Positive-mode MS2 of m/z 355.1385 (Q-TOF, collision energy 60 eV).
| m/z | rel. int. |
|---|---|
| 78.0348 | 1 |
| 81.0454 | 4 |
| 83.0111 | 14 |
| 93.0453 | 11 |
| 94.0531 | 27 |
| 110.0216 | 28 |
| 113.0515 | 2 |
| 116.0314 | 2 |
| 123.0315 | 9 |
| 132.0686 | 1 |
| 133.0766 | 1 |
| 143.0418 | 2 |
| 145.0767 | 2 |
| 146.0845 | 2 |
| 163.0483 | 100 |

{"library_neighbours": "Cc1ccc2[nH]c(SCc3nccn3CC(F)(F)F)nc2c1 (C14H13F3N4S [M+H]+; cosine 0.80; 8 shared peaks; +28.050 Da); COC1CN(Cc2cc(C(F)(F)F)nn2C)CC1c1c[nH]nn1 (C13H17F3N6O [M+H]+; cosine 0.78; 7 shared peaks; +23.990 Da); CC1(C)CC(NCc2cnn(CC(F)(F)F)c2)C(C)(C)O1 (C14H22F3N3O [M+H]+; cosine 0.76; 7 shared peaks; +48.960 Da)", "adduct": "[M+H]+", "candidate_formulas": "C16H17F3N4O2 (+2.4 ppm), C18H23FO4S (+3.1 ppm), C8H21F3N6O4S (+4.3 ppm), C10H20ClFN8O3 (-5.3 ppm), C13H24ClFN4O2S (+5.6 ppm); 81 CHNOPSFCl formulas within 10 ppm", "formula": "C16H17F3N4O2", "smiles": "Cc1c(NCc2ccn(CC(F)(F)F)n2)cccc1N1CCOC1=O"}
